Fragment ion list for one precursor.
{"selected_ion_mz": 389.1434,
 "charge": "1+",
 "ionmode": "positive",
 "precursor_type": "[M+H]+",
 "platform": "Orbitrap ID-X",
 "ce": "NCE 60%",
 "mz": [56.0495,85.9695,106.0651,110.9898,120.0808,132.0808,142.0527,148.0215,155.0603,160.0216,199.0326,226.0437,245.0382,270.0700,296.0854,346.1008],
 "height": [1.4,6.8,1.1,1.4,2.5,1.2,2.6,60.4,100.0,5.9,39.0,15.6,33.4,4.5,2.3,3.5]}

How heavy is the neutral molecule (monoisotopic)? 388.1358. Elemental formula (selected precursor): C22H21N4OS+. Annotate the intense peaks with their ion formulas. 346.1008 C20H16N3OS+; 270.0700 C14H12N3OS+; 226.0437 C12H8N3S+; 199.0326 C11H7N2S+; 155.0603 C10H7N2+. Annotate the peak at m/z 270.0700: C14H12N3OS+. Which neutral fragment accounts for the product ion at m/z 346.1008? C2H5N. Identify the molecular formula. C22H20N4OS. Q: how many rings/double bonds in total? 15. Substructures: amide, aniline nitrogen, benzene ring, indole, piperazine, thiazole. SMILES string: O=C(c1csc(-c2cc3ccccc3[nH]2)n1)N1CCN(c2ccccc2)CC1.
